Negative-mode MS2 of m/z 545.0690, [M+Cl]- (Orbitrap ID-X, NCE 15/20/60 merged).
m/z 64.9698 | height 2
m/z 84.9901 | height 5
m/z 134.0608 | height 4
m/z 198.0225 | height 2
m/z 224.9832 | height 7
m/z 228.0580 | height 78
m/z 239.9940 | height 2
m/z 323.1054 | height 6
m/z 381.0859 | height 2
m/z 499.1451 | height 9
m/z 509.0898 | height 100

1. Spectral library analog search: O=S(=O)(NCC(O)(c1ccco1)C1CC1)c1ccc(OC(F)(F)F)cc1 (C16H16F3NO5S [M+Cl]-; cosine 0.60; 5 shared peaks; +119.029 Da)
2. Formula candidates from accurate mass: C24H22ClF3N2O3S (+0.8 ppm), C29H19ClN2O5 (+2.6 ppm), C29H19ClF4O2 (-2.7 ppm), C33H13F3N2O (+3.1 ppm), C19H23FO15 (-4.9 ppm); 298 CHNOPSFCl formulas within 5 ppm
3. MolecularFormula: C24H22ClF3N2O3S
4. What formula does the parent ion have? C24H22Cl2F3N2O3S-
5. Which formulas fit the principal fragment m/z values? 509.0898 C24H21ClF3N2O3S-; 228.0580 C14H11ClN-; 84.9901 CF3O-
6. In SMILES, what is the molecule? O=S(=O)(NCCCN1c2ccccc2CCc2ccc(Cl)cc21)c1ccc(OC(F)(F)F)cc1
7. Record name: RTC-5
